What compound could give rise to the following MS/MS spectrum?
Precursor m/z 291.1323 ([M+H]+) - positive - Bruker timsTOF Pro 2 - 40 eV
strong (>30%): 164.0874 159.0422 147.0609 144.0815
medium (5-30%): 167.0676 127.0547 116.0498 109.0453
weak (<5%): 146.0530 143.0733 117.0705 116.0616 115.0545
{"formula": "C13H17F3N2O2", "smiles": "CC(Cc1ccccc1C(F)(F)F)NC(=O)NCCO", "name": "3-(2-hydroxyethyl)-1-{1-[2-(trifluoromethyl)phenyl]propan-2-yl}urea"}
